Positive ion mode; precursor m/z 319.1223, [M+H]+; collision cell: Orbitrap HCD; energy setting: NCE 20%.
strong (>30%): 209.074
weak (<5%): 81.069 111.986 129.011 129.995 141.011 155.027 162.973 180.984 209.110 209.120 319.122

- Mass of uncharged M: 318.1150
- Looking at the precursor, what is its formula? C15H19N4O2S+
- For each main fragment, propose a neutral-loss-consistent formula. 209.074 C10H13N2OS+
- Looking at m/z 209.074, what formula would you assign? C10H13N2OS+
- To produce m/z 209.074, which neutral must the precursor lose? C5H6N2O
- Empirical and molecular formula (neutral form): C15H18N4O2S
- Compute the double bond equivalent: 9
- functional_groups: amide, piperidine, thiazole, pyrimidine
- What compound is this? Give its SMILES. Cc1cnc(OCC2CCCN(C(=O)c3cscn3)C2)nc1
